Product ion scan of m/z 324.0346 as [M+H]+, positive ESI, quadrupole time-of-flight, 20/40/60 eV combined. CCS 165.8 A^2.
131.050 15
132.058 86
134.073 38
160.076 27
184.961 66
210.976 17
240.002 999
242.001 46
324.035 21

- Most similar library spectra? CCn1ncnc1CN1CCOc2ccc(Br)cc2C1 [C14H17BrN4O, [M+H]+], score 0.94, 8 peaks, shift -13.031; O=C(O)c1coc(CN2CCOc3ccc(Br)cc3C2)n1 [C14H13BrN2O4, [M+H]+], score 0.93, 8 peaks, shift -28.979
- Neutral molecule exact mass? 323.0269
- From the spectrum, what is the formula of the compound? C13H14BrN3O2
- Assign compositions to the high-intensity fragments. 240.002 C10H11BrNO+, 184.961 C7H6BrO+, 134.073 C7H8N3+, 132.058 C7H6N3+
- Calc. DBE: 8
- Output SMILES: Cc1nnc(CN2CCOc3ccc(Br)cc3C2)o1
